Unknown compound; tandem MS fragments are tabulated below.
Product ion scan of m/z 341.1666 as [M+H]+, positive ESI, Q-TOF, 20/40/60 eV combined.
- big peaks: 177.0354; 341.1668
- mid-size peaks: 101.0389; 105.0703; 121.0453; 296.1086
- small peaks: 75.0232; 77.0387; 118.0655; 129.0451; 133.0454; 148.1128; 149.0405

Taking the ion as [M+H]+, the neutral mass is 341.1666 - 1.0073 = 340.1593 Da.
Formula: C20H21FN2O2, +1.8 ppm, RDBE 11 (one of 45 candidates at 10 ppm).
Interpreting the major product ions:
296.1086 C18H15FNO2+, loss of dimethylamine or ethylamine (C2H7N)
177.0354 C10H6FO2+, loss of C10H16N2
149.0405 C9H6FO+, loss of C11H16N2O
121.0453 C8H6F+, loss of C12H16N2O2
118.0655 C8H8N+, loss of C12H14FNO2
105.0703 C8H9+, loss of C12H13FN2O2
101.0389 C8H5+, loss of C12H17FN2O2
Putative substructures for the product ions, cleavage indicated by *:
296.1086 *Cc1ccccc1CNC(=O)c1oc2ccc(F)cc2c1C
177.0354 *C(=O)c1oc2ccc(F)cc2c1C
149.0405 *c1oc2ccc(F)cc2c1C
105.0703 *Cc1ccccc1C*
Result: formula C20H21FN2O2, SMILES Cc1c(C(=O)NCc2ccccc2CN(C)C)oc2ccc(F)cc12
